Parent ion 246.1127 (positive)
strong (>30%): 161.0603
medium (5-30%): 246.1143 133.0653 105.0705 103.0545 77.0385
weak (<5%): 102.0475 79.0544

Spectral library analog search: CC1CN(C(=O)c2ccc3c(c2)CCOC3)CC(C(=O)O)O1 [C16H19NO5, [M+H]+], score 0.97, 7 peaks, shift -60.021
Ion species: [M+H-H2O]+
Formula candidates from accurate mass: C14H17NO4 (+0.9 ppm), C7H14F5N5 (-3.6 ppm), C12H22FNS2 (-6.8 ppm); 14 CHNOPSFCl formulas within 10 ppm
What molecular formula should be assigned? C14H17NO4
Write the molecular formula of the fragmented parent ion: C14H16NO3+
Putative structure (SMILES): CC(CNC(=O)c1ccc2c(c1)CCOC2)C(=O)O
Common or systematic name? 3-[(3,4-dihydro-1H-2-benzopyran-6-yl)formamido]-2-methylpropanoic acid
Instrument: Bruker timsTOF Pro 2
Which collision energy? stepped 20/40/60 eV
Collision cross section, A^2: 157.4
